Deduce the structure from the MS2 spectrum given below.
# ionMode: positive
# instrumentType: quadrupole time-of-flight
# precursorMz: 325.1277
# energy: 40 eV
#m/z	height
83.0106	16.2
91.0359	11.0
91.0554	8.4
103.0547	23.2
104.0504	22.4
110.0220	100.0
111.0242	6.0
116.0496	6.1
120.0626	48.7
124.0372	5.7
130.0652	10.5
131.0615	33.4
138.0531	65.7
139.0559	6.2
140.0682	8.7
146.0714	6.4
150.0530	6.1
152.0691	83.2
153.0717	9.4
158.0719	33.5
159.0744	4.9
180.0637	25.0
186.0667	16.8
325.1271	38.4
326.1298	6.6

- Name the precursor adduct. [M+H]+
- How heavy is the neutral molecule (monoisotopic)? 324.1198
- Can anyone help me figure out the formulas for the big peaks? 186.0667 C10H8N3O+; 180.0637 C7H9F3NO+; 152.0691 C6H9F3N+; 140.0682 C5H9F3N+; 138.0531 C5H7F3N+; 120.0626 C5H8F2N+; 110.0220 C3H3F3N+; 83.0106 C2H2F3+
- Assignment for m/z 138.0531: C5H7F3N+
- Best-fit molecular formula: C15H15F3N4O
- Putative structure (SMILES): FC(F)(F)CN(C(=O)Cn1cc(-c2ccccc2)nn1)C1CC1
